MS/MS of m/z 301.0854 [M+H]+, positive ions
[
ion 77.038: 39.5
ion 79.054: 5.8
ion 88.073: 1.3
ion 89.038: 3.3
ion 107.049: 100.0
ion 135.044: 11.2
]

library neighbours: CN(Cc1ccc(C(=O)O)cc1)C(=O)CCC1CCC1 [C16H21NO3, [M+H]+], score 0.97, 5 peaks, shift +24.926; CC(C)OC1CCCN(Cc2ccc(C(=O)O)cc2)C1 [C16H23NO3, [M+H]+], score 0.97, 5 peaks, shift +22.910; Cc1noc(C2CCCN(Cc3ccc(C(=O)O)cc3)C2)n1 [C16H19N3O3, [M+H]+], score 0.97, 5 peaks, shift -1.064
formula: C12H16N2O5S
fragments: 135.044 C8H7O2+, 107.049 C7H7O+, 89.038 C7H5+, 79.054 C6H7+, 77.038 C6H5+
diagnostic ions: 77.038 = phenyl
groups: carboxylic acid, sulfonamide, benzene ring, morpholine
smiles: O=C(O)c1ccc(CNS(=O)(=O)N2CCOCC2)cc1
name: 4-{[(morpholine-4-sulfonyl)amino]methyl}benzoic acid
instrument: Bruker timsTOF Pro 2
collision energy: 60 eV
ccs: 158.8
